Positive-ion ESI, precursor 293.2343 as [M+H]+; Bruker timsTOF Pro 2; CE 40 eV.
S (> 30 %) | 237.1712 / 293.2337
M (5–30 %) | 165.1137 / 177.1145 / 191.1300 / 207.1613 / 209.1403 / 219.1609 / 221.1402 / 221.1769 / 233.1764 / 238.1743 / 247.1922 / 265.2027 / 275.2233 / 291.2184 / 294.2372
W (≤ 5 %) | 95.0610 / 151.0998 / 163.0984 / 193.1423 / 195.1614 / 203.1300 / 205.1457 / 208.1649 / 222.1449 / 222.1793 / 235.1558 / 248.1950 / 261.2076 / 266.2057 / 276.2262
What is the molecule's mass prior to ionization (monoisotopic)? 292.2263. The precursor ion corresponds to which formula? C16H29N4O+. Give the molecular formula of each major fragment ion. 275.2233 C16H27N4+, 237.1712 C12H21N4O+, 221.1769 C12H21N4+, 221.1402 C11H17N4O+, 207.1613 C11H19N4+. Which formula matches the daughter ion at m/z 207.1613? C11H19N4+. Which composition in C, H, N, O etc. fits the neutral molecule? C16H28N4O. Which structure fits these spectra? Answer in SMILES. CCCCN(CC)c1cc(N2CCCC(CO)C2)ncn1.
